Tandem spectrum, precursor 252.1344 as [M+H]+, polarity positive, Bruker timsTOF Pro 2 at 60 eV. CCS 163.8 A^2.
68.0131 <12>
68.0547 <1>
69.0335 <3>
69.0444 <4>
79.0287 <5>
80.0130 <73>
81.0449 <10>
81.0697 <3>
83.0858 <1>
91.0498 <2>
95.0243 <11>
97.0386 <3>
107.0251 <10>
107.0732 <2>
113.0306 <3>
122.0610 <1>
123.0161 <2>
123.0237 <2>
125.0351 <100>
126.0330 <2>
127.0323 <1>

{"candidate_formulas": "C12H17N3O3 (+0.5 ppm), C10H19F2N3S (+1.4 ppm), C9H18FN3O4 (-4.0 ppm), C10H22NO4P (-6.1 ppm); 8 CHNOPSFCl formulas within 10 ppm", "formula": "C12H17N3O3", "smiles": "O=C(Cn1cc(C(=O)O)cn1)NC1CCCCC1", "name": "1-[(cyclohexylcarbamoyl)methyl]-1H-pyrazole-4-carboxylic acid"}
